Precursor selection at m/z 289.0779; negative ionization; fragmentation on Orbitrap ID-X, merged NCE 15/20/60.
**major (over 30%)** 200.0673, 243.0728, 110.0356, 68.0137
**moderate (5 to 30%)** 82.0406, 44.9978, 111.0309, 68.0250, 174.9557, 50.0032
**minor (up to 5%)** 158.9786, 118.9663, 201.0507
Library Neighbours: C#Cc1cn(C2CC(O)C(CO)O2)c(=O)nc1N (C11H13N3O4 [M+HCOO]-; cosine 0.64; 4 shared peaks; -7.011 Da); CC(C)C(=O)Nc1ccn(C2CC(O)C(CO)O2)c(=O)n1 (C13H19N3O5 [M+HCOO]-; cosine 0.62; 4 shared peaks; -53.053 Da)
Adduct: [M+HCOO]-
Formula: C8H12N4O5
Class: Organic oxygen compounds > Organooxygen compounds > Carbohydrates and carbohydrate conjugates
Np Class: Carbohydrates; Nucleosides; Purine nucleos(t)ides
Name: 5-azacytidine
Smiles: Nc1ncn(C2OC(CO)C(O)C2O)c(=O)n1
Reported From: Streptomyces sparsogenes
